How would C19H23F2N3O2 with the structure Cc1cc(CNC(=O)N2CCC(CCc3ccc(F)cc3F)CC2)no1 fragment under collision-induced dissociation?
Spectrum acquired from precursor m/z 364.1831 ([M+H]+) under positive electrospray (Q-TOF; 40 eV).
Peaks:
**Intense** 127.036
**Moderate** 153.052 226.141 167.068 252.121
**Faint** 141.052 181.083
CCS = 192.1
